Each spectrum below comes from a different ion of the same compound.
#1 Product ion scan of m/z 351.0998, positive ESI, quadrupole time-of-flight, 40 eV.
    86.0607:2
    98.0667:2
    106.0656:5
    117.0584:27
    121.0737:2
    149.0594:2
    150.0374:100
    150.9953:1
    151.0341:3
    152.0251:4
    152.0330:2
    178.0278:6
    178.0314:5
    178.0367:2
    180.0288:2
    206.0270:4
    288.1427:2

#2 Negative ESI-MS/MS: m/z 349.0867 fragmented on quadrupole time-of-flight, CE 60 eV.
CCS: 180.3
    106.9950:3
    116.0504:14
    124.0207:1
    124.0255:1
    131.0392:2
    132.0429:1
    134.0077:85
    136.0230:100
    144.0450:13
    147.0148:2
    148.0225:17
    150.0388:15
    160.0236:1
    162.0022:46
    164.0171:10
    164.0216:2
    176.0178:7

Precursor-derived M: 350.0925 from 351.0998 as [M+H]+; 350.0940 from 349.0867 as [M-H]-.
Formula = C16H18N2O5S
Fragments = from the [M-H]- precursor, 162.0022 C8H4NOS-; 150.0388 C8H8NS-; 148.0225 C8H6NS-; 136.0230 C7H6NS-; 134.0077 C7H4NS-
Smiles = O=C(O)CC1CN(C(=O)CN2C(=O)CSc3ccccc32)CCO1
